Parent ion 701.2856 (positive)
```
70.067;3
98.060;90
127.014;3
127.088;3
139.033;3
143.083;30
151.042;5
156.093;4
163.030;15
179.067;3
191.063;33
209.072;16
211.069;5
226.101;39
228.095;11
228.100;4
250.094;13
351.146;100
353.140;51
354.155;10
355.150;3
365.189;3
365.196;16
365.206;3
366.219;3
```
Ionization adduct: [2M+H]+. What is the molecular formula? C18H23ClN2O3. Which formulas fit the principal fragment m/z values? 226.101 C12H17ClNO+, 209.072 C12H14ClO+, 191.063 C12H12Cl+, 156.093 C12H12+, 143.083 C6H11N2O2+, 127.088 C6H11N2O+, 98.060 C5H8NO+. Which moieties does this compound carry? amide; lactam; benzene ring; aryl chloride. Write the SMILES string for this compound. O=C1CCCC(C(=O)NCC2(c3ccc(Cl)cc3)CCOCC2)N1. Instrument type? Bruker timsTOF Pro 2. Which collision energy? 60 eV. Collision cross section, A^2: 261.2.
